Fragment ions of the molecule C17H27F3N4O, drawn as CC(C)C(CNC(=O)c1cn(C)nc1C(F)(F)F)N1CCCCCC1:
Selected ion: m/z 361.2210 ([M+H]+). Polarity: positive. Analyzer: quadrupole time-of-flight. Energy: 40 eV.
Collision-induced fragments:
177.0277|100
174.0483|9
134.0356|4
154.0417|4
262.1175|3
206.0547|3
100.1126|2
194.0541|2
Ion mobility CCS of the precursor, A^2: 182.6
